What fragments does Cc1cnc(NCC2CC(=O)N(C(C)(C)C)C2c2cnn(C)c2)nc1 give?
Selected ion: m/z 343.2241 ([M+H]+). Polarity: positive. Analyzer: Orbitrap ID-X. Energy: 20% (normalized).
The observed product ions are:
TALL (> 30 %): 122.0711	222.1601	178.0974
MEDIUM (5–30 %): 166.0974	234.1601	343.2239
SHORT (≤ 5 %): 270.1350	95.0602
